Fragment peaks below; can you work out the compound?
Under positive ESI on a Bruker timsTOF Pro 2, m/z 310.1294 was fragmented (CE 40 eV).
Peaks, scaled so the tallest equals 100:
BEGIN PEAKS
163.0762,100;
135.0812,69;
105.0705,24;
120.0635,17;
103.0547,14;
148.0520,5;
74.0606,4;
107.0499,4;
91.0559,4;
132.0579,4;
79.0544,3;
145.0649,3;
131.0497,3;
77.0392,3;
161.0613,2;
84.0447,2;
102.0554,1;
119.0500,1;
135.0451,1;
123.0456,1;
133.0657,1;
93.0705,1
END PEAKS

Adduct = [M+H]+
Formula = C15H19NO6
Smiles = C1c2cc(OC)ccc2OCC1C(=O)NCC(C)(O)C(=O)O
